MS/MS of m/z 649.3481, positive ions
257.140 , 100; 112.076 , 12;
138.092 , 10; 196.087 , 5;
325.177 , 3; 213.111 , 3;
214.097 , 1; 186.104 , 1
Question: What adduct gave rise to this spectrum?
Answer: [2M+H]+
Question: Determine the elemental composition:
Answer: C17H20N6O
Question: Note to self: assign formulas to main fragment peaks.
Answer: 325.177 C17H21N6O+; 257.140 C14H17N4O+; 196.087 C12H10N3+; 138.092 C8H12NO+; 112.076 C6H10NO+
Question: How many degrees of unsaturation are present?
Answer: 11
Question: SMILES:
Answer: N#Cc1ccc(N2CCC(C(=O)NCCn3ccnc3)CC2)nc1
Question: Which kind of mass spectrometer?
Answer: Bruker timsTOF Pro 2
Question: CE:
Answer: 60 eV
Question: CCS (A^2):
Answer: 235.5
